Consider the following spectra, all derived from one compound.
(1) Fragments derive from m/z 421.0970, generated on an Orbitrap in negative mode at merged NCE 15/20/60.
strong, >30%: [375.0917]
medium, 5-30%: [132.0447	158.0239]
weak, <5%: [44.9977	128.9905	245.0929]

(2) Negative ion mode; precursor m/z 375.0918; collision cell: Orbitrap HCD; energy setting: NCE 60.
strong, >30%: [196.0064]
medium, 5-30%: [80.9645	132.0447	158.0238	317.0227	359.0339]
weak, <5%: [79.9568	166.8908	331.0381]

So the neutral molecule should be 376.0988 from 421.0970 as [M+HCOO]-; 376.0991 from 375.0918 as [M-H]-.
Candidate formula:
C19H18ClFN2O3
Compound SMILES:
c1(CC(=O)N2CCOCC2)ccc(NC(=O)c2ccc(F)cc2Cl)cc1
